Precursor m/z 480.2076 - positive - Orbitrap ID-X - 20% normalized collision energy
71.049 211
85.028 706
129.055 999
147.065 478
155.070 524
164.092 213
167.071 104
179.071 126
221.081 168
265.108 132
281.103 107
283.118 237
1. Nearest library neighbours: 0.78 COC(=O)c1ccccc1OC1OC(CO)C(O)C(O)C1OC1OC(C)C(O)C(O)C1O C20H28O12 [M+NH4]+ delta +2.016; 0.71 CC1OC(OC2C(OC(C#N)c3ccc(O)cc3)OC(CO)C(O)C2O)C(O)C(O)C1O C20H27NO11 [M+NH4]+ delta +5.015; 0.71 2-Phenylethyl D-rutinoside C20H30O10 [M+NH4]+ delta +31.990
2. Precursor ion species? [M+NH4]+
3. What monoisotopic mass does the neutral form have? 462.1737
4. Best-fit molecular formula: C20H30O12
5. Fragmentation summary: 155.070 C8H11O3+; 129.055 C6H9O3+; 85.028 C4H5O2+
6. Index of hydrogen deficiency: 6
7. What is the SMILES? COc1ccc(OC2OC(COC3OC(C)C(O)C(O)C3O)C(O)C(O)C2O)cc1OC
